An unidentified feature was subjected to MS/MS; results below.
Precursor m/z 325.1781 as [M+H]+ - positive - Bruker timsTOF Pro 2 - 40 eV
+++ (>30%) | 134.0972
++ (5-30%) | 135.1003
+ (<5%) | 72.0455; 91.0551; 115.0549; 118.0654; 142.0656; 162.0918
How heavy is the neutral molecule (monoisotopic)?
324.1699
Precursor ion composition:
C17H21N6O+
Fragment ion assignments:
134.0972 C9H12N+, 91.0551 C7H7+, 72.0455 C3H6NO+
What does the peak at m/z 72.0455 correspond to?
C3H6NO+
The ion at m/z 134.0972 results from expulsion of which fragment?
C8H9N5O
Is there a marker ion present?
91.0551 = benzyl/tropylium
What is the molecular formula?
C17H20N6O
How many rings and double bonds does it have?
11
Does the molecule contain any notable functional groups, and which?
amide; benzene ring; pyrazole
Enter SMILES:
Cc1cnn(Cc2cn(C(C(=O)N(C)C)c3ccccc3)nn2)c1
